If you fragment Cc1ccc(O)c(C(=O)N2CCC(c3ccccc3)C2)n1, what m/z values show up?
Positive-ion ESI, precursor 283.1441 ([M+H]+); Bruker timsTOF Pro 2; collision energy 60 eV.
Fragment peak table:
# +++ [> 30 %]
80.0498 [C5H6N+],91.0548 [C7H7+],108.0452 [C6H6NO+]
# ++ [5–30 %]
116.0628 [C9H8+],129.0700 [C10H9+],131.0863 [C10H11+]
Collision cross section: 163.7
